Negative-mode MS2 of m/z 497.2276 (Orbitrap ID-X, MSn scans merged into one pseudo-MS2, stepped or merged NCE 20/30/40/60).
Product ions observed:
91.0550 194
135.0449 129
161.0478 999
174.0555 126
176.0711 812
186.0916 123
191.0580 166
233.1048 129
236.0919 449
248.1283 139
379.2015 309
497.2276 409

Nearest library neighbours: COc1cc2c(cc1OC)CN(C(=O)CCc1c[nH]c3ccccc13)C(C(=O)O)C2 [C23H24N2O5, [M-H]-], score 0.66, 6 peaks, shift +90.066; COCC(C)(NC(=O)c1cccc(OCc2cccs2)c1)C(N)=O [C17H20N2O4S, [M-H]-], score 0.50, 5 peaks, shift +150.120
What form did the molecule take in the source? [M-H]-
Formulas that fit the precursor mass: C30H36ClFO3 (+2.4 ppm), C27H34N2O7 (-3.5 ppm), C15H35Cl2F3N10O (+4.9 ppm), C25H34ClF3N4O (-4.9 ppm); 121 CHNOPSFCl formulas within 5 ppm
Give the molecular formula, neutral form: C27H34N2O7
What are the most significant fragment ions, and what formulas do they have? 379.2015 C23H27N2O3-, 248.1283 C14H18NO3-, 236.0919 C12H14NO4-, 176.0711 C10H10NO2-, 174.0555 C10H8NO2-, 161.0478 C9H7NO2-, 135.0449 C8H7O2-, 91.0550 C7H7-
Elucidated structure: O(C)c1cc2c(cc1OC)CN(C(=O)C(C)NC(CCc1ccccc1)C(=O)OCC)C(C(=O)O)C2
Name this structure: Moexipril
